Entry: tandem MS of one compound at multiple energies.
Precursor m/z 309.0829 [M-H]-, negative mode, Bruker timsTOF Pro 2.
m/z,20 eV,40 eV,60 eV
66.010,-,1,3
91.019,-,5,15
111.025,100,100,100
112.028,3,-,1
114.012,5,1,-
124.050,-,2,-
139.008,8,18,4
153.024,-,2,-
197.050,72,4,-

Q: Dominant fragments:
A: 197.050 C7H9N4OS-, 139.008 C4H3N4S-, 111.025 C6H4FO-, 91.019 C6H3O-
Q: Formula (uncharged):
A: C13H15FN4O2S
Q: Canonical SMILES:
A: Cc1nnc(NC(=O)NCC(C)Oc2ccccc2F)s1
